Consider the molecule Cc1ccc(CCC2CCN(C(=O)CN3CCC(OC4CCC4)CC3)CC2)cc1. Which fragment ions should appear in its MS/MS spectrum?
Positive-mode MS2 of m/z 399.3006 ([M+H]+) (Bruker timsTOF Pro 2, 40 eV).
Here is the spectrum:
70.0656 26
96.0811 151
98.0967 570
114.0917 223
125.0963 26
138.1280 60
168.1388 999
216.1753 65
327.2429 37
399.3000 58
